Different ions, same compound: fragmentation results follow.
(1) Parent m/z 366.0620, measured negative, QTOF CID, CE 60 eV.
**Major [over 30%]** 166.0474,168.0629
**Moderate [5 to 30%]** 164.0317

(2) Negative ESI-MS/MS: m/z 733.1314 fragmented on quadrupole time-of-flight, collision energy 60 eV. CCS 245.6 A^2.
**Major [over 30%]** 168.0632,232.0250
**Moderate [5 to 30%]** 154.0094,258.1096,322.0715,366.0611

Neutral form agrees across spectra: 367.0693 from 366.0620 as [M-H]-, 367.0693 from 733.1314 as [2M-H]-.
Proposed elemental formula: C17H15F2NO4S. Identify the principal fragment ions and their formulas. from the [M-H]- precursor, 168.0629 C9H8F2N-, 166.0474 C9H6F2N-. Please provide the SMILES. Cc1ccc(S(=O)(=O)N2CCCc3c(F)cc(F)cc32)cc1C(=O)O. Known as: 5-[(5,7-difluoro-1,2,3,4-tetrahydroquinolin-1-yl)sulfonyl]-2-methylbenzoic acid.
